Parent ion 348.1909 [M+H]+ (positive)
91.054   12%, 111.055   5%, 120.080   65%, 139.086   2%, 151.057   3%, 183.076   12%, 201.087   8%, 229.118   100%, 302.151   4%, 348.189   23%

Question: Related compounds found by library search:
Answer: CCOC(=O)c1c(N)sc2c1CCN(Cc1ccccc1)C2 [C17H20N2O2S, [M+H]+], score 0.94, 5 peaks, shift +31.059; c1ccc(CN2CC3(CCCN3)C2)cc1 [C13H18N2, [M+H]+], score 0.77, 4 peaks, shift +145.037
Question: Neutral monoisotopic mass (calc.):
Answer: 347.1845
Question: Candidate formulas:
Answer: C13H26ClN7O2 (-0.1 ppm), C9H24F3N9S (+2.5 ppm), C18H25N3O4 (-2.5 ppm); 17 CHNOPSFCl formulas within 5 ppm
Question: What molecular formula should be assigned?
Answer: C18H25N3O4
Question: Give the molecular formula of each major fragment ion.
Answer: 229.118 C10H17N2O4+, 120.080 C8H10N+, 91.054 C7H7+
Question: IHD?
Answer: 8
Question: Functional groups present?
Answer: ester, tertiary amine, carbamate, benzene ring
Question: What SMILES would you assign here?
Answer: CCOC(=O)NN=C1CCN(Cc2ccccc2)CC1C(=O)OCC
Question: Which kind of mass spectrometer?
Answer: Orbitrap ID-X
Question: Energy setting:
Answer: 20% (normalized)
